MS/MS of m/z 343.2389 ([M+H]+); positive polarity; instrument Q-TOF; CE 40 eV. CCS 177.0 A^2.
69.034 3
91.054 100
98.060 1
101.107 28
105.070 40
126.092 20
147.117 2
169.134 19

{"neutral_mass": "342.2307", "formula": "C21H30N2O2", "fragments": "169.134 C9H17N2O+; 126.092 C7H12NO+; 105.070 C8H9+; 101.107 C5H13N2+; 91.054 C7H7+", "name": "2-benzyl-1-(4-cyclopropanecarbonyl-1,4-diazepan-1-yl)-3-methylbutan-1-one", "smiles": "C(Cc1ccccc1)(C(=O)N1CCCN(C(=O)C2CC2)CC1)C(C)C"}
